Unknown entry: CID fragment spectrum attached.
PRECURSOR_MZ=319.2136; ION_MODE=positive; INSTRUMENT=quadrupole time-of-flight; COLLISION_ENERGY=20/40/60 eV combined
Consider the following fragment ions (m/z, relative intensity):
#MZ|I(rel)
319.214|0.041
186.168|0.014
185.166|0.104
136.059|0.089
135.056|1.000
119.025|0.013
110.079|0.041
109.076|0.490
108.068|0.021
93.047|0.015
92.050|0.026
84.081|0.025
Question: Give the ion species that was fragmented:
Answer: [M+H]+
Question: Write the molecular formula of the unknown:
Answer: C17H26N4O2
Question: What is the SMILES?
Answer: Cc1cc(NC(=O)NC2CCN(C(=O)CC(C)C)CC2)ccn1
